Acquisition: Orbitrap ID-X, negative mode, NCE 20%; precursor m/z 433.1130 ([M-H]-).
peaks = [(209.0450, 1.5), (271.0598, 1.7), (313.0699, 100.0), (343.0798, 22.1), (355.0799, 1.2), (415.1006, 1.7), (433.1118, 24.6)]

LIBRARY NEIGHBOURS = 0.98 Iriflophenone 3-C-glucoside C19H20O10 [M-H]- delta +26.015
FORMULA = C21H22O10
CLASS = Flavonoid glycosides
SMILES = O=C1CC(c2ccc(O)cc2)Oc2cc(O)c(C3OC(CO)C(O)C(O)C3O)c(O)c21
NAME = Naringenin-6-C-glucoside
